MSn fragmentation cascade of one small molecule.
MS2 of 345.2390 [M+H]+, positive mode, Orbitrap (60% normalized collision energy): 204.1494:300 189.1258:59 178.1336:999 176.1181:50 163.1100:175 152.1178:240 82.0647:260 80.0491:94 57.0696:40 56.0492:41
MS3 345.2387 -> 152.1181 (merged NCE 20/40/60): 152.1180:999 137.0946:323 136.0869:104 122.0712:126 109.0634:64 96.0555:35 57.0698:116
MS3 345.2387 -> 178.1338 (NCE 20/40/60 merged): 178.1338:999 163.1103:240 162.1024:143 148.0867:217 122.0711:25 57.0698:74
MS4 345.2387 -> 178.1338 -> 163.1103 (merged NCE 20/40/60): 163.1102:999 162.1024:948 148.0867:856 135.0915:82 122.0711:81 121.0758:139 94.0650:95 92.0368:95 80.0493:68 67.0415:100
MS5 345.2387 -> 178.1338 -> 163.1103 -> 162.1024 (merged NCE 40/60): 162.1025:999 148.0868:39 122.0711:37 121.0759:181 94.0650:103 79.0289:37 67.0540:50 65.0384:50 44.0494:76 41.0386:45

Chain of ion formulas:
C18H29N6O+ -(C10H15N3O)-> C8H14N3+
C18H29N6O+ -(C8H13N3O)-> C10H16N3+ -(CH3)-> C9H13N3+ -(H)-> C9H12N3+
Write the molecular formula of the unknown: C18H28N6O. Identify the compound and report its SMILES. CC(C)c1noc(CN2CCN(c3ccc(C(C)(C)C)nn3)CC2)n1.
